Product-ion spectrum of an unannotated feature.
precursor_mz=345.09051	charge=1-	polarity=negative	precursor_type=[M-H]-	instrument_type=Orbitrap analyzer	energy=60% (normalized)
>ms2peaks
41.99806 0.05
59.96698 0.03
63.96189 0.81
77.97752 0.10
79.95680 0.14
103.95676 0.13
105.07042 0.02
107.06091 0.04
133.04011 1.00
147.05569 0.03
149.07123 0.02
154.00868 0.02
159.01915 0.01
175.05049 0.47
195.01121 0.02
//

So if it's [M-H]-, the molecule itself is 345.09051 + 1.0073 = 346.0978 Da.
Formula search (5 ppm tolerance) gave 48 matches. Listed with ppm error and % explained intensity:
C12H19ClN6O2S -0.2 ppm, 90%
C11H19N6O3PS +0.3 ppm, 100%
C10H15FN8O3S +1.7 ppm, 100%
C17H18N2O4S -2.7 ppm, 100%
C15H12F2N6O2 -3.4 ppm, 58%
Fragment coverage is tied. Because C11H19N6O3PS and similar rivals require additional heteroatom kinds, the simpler C17H18N2O4S is chosen (-2.7 ppm; RDBE 10).
Main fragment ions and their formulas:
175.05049 C9H7N2O2-, loss of C8H10O2S
133.04011 C7H5N2O-, loss of C10H12O3S
103.95676 C2O3S-, loss of C15H17N2O
79.95680 O3S-, loss of C17H17N2O
63.96189 O2S-, loss of C17H17N2O2
Everything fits CC(=O)Nc1cccc(NC(=O)CS(=O)(=O)Cc2ccccc2)c1, a C17H18N2O4S molecule.
